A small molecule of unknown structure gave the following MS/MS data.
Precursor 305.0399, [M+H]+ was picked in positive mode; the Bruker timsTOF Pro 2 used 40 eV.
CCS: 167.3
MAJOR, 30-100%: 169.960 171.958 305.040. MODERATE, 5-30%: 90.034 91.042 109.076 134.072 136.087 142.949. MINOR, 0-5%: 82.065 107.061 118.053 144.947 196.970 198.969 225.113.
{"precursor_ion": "C13H14BrN4+", "formula": "C13H13BrN4", "rdbe": "9", "smiles": "Brc1cncc(CNc2ncnc3c2CCC3)c1", "name": "N-[(5-bromopyridin-3-yl)methyl]-5H,6H,7H-cyclopenta[d]pyrimidin-4-amine"}
